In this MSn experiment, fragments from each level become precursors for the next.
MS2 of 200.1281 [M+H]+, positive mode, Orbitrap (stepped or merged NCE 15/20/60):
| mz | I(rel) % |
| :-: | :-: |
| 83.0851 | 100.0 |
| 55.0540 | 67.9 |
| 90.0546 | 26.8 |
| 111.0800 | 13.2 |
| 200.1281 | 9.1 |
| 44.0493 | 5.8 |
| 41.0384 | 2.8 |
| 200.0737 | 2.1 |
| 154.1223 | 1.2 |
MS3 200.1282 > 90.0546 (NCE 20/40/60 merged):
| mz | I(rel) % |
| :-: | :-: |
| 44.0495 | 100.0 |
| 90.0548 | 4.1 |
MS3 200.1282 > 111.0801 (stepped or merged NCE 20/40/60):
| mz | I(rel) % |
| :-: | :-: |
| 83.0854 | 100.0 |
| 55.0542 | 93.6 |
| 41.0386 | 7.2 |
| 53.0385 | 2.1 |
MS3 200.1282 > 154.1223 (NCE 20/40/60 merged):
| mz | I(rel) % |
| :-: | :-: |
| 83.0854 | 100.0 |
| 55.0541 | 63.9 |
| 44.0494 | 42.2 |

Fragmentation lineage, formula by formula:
C10H18NO3+ -(C7H10O)-> C3H8NO2+
C10H18NO3+ -(C3H7NO2)-> C7H11O+
C10H18NO3+ -(CH2O2)-> C9H16NO+
1. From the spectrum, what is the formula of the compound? C10H17NO3
2. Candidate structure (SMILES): CC(NC(=O)C1CCCCC1)C(=O)O
